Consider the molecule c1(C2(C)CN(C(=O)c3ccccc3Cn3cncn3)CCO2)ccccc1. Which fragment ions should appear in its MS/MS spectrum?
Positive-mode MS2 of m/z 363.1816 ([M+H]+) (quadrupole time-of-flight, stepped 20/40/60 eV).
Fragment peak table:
77.0395 42
91.0549 310
104.0502 71
105.0704 42
115.0550 28
116.0502 28
117.0708 21
119.0497 185
132.0452 251
134.0611 21
159.0561 195
160.0765 308
186.0670 854
294.1496 999
363.1823 374
